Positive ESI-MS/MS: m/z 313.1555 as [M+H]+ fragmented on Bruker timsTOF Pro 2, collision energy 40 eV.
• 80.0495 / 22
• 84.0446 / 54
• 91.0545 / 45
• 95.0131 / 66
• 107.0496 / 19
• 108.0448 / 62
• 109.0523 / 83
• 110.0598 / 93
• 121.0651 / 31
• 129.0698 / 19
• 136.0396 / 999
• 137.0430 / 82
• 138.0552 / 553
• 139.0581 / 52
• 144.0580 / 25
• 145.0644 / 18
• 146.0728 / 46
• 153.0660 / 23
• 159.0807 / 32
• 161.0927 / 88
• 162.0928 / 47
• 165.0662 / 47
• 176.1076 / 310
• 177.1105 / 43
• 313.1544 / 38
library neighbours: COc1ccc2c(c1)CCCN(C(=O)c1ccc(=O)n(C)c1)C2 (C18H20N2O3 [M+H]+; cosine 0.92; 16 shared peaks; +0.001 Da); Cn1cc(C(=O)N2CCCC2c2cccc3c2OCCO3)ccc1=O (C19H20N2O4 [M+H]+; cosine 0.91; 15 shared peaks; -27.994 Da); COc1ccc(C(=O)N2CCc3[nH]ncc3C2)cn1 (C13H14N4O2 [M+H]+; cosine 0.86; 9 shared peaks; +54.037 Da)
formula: C18H20N2O3
diagnostic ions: 91.0545 = benzyl/tropylium
smiles: COc1cccc(C2CCCN2C(=O)c2ccc(=O)n(C)c2)c1
